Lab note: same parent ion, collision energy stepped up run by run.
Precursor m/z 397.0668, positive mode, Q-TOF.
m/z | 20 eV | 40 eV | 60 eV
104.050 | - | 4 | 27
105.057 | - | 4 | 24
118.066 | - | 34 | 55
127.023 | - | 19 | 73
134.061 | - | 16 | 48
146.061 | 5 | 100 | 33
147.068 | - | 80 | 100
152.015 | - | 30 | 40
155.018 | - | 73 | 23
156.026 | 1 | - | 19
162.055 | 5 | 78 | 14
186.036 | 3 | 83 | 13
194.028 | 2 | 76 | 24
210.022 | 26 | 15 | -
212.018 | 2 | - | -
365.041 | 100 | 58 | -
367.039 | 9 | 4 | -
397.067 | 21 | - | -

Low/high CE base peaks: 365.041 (C16H11F2N2O4S+) / 147.068 (C9H9NO+).
adduct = [M+H]+
fragments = 365.041 C16H11F2N2O4S+; 210.022 C9H8NO3S+; 186.036 C8H6F2NO2+; 156.026 C7H4F2NO+; 152.015 C7H3FNO2+; 147.068 C9H9NO+; 105.057 C7H7N+; 104.050 C7H6N+
formula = C17H14F2N2O5S
smiles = COC(=O)c1cc(NS(=O)(=O)c2ccc3c(c2)CCC(=O)N3)c(F)cc1F
name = methyl 2,4-difluoro-5-(2-oxo-1,2,3,4-tetrahydroquinoline-6-sulfonamido)benzoate
